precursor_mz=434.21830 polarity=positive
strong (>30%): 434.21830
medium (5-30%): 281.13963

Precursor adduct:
[M+H]+
Formulas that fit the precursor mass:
C24H27N5O3 (-0.8 ppm), C23H35Cl2F2N (-1.0 ppm), C17H33ClN7O2P (-2.7 ppm), C14H36N5O6PS (-3.2 ppm); 54 CHNOPSFCl formulas within 5 ppm
Based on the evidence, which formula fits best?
C24H27N5O3
Top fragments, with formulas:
281.13963 C16H17N4O+
What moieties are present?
methoxy, urea, benzene ring, piperidine
What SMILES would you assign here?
O(C)c1cc(OC)ccc1NC(=O)Nc1cccc(-c2ccc(N3CCCCC3)nn2)c1
Which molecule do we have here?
3-(2,4-DIMETHOXYPHENYL)-1-{3-[6-(PIPERIDIN-1-YL)PYRIDAZIN-3-YL]PHENYL}UREA
Instrument:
Orbitrap ID-X
CE:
NCE 20%
